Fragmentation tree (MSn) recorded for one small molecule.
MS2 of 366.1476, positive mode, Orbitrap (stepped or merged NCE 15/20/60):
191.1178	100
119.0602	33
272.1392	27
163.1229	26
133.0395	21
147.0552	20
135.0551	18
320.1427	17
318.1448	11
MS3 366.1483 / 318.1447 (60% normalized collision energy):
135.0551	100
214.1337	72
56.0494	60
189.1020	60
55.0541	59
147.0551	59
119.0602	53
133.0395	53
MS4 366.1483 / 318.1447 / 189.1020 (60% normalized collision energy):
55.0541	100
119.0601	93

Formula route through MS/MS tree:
C17H24N3O4S+, minus CH4S gives C16H20N3O4+, minus C5H7NO3 gives C11H13N2O+
ADDUCT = [M+H]+
FORMULA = C17H23N3O4S
SMILES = CSCCC(NC(=O)N1c2ccccc2NC(=O)C1C(C)C)C(=O)O
